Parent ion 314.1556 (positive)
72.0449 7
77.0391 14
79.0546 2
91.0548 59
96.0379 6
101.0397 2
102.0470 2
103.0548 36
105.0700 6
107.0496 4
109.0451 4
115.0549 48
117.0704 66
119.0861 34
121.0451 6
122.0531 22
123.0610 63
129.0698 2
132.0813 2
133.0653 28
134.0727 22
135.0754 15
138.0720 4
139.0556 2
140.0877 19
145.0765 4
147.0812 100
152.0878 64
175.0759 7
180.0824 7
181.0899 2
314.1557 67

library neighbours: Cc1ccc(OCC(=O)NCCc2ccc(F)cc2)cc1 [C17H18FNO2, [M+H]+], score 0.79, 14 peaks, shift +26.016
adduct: [M+H]+
formula: C19H20FNO2
fragments: 152.0878 C9H11FN+; 140.0877 C8H11FN+; 134.0727 C9H10O+; 133.0653 C9H9O+; 123.0610 C8H8F+; 122.0531 C8H7F+; 117.0704 C9H9+; 91.0548 C7H7+
rdbe: 10
smiles: O=C(COc1ccc2c(c1)CCC2)NCCc1cccc(F)c1
instrument: Bruker timsTOF Pro 2
collision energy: 20/40/60 eV combined
ccs: 180.2
